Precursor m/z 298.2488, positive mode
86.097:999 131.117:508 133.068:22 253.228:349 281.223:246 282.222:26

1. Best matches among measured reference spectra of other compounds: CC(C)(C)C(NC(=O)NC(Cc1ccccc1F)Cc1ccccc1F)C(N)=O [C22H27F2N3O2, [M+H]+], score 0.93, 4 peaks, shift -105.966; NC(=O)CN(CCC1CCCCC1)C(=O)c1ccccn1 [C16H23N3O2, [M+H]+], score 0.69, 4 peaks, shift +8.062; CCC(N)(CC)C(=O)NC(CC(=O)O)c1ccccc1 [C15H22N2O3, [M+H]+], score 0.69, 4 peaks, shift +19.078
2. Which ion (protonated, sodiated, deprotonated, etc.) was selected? [M+H]+
3. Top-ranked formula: C16H31N3O2
4. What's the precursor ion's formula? C16H32N3O2+
5. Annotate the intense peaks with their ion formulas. 281.223 C16H29N2O2+; 253.228 C15H29N2O+; 131.117 C6H15N2O+; 86.097 C5H12N+
6. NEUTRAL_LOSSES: H3N (ammonia) to 281.223; CH3NO (formamide (or NH3 + CO)) to 253.228
7. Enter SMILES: CC(C)(C)C(NC(=O)NCC1CCCCCCC1)C(N)=O
8. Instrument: Bruker timsTOF Pro 2
9. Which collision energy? 20 eV
10. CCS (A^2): 260.8
